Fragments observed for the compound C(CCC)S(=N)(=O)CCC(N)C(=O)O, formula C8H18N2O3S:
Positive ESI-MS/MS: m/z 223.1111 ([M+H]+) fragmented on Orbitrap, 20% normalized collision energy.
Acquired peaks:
intense (>30%): 102.0546 [C4H8NO2+],122.0632 [C4H12NOS+]
moderate (5-30%): 56.0493 [C3H6N+],74.0234 [C2H4NO2+],74.0597 [C3H8NO+],84.0441 [C4H6NO+],223.1115 [C8H19N2O3S+]
faint (<5%): 55.0540 [C4H7+],62.9897 [CH3OS+],72.0441 [C3H6NO+],88.0212 [C3H6NS+],100.0391 [C4H6NO2+],105.0366 [C4H9OS+],150.0218 [C4H8NO3S+]
